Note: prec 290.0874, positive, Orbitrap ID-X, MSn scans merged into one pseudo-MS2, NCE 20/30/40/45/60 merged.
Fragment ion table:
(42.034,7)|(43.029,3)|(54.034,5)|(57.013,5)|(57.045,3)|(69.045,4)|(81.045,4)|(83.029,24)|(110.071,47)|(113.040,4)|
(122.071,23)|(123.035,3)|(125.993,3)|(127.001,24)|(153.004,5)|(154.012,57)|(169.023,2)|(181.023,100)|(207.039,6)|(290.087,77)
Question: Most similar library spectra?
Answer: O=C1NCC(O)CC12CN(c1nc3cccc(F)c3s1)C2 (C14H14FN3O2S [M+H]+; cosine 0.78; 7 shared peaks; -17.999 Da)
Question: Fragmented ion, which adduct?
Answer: [M+H]+
Question: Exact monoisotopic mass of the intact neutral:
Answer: 289.0797
Question: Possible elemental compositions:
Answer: C8H15F3N3O3P (-0.7 ppm), C7H11F4N5O3 (+1.1 ppm), C7H20ClN5OS2 (+1.2 ppm), C13H12FN5S (+1.3 ppm), C12H11N5O4 (-3.4 ppm); 16 CHNOPSFCl formulas within 5 ppm
Question: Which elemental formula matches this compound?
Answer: C13H12FN5S
Question: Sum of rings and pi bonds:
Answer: 10
Question: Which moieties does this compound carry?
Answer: benzene ring, thiazole, aryl fluoride
Question: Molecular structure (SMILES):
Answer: Cc1nc(C2CN(c3nc4cccc(F)c4s3)C2)n[nH]1
